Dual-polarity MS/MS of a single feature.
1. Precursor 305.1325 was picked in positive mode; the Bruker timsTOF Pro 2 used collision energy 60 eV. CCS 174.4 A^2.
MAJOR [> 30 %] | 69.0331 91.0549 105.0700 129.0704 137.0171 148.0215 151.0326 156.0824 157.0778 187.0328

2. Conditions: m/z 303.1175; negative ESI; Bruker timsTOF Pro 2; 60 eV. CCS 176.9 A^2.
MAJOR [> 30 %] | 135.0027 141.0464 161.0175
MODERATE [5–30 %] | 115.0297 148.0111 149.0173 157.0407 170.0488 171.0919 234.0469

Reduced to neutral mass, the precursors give 304.1252 from 305.1325 as [M+H]+; 304.1248 from 303.1175 as [M-H]-.
Top-ranked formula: C16H20N2O2S
Key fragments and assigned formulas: from the [M+H]+ precursor, 187.0328 C10H7N2S+, 151.0326 C7H7N2S+, 148.0215 C8H6NS+, 137.0171 C6H5N2S+, 69.0331 C4H5O+
Canonical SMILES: N#Cc1c(NC(=O)C2CCOC2)sc2c1CCCCCC2
Identify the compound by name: N-{3-cyano-4H,5H,6H,7H,8H,9H-cycloocta[b]thiophen-2-yl}oxolane-3-carboxamide
